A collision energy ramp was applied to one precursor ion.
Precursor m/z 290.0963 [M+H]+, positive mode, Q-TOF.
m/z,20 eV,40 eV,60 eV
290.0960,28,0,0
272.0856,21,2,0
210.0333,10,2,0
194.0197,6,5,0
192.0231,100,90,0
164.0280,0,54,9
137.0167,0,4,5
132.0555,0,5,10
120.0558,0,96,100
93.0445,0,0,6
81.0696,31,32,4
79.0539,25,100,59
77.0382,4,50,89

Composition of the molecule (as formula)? C14H15N3O2S
Top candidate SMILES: C(=O)(OC1(C2CC2)CC1)c1csc(-c2cnn(C)c2)n1
Compound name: [1,1'-bi(cyclopropane)]-1-yl 2-(1-methyl-1H-pyrazol-4-yl)-1,3-thiazole-4-carboxylate
